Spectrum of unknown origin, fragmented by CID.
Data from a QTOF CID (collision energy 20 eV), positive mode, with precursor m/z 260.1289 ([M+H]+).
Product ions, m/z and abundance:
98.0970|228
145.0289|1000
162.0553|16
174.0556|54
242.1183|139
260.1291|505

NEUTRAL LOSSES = H2O (water) to 242.1183
FORMULA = C15H17NO3
SMILES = CC1(CO)CCCN1C(=O)c1coc2ccccc12
